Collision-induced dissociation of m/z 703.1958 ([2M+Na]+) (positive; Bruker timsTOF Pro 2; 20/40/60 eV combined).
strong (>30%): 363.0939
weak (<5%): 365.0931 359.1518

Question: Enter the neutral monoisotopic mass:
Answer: 340.1035
Question: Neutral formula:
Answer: C16H15F3N2O3
